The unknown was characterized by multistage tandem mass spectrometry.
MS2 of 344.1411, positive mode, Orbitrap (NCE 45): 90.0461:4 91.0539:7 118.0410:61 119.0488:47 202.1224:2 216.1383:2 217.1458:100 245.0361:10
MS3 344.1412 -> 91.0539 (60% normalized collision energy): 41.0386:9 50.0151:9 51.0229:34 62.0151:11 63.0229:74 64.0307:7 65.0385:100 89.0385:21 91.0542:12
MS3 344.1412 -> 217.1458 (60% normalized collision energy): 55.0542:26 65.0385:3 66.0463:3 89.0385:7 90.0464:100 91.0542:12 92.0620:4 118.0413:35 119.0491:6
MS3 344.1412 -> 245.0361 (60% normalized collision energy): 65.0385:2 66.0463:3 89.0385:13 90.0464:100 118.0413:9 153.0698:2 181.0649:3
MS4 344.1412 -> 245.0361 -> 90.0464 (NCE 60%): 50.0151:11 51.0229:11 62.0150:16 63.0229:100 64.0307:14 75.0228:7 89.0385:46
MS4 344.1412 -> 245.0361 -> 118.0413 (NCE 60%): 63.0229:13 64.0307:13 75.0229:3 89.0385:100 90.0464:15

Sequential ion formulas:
C20H23ClNO2+ -(C13H16ClNO2)-> C7H7+
C20H23ClNO2+ -(C6H4ClO)-> C14H19NO+
C20H23ClNO2+ -(C6H13N)-> C14H10ClO2+ -(C7H4ClO2)-> C7H6+
C20H23ClNO2+ -(C6H13N)-> C14H10ClO2+ -(C6H4ClO)-> C8H6O+
{"adduct": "[M+H]+", "formula": "C20H22ClNO2", "smiles": "C(Oc1ccccc1Cl)c1cccc(C(=O)N2CCCCC2C)c1"}
